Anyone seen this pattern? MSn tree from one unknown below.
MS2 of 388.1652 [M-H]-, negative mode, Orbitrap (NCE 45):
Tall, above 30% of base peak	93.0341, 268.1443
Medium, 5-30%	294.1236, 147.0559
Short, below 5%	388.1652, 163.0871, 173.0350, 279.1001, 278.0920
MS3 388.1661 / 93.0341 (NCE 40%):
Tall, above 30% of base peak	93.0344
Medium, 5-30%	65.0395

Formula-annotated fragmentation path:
C23H22N3O3-, minus C17H17N3O2 gives C6H5O-
Chemical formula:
C23H23N3O3
Report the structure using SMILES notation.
Cc1ccc(NC(=O)c2cccc(N(C)C)c2)cc1NC(=O)c1ccc(O)cc1
